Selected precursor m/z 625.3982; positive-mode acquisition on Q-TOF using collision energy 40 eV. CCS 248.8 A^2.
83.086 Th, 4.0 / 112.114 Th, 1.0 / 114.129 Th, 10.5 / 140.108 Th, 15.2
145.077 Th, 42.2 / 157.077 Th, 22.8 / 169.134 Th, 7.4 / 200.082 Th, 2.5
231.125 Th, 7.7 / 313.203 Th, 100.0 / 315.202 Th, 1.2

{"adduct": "[2M+H]+", "neutral_mass": "312.1950", "formula": "C18H24N4O", "precursor_ion": "C36H49N8O2+", "smiles": "CN(C(=O)NCc1ccc(-n2cccn2)cc1)C1CCCCC1", "name": "3-cyclohexyl-3-methyl-1-{[4-(1H-pyrazol-1-yl)phenyl]methyl}urea"}
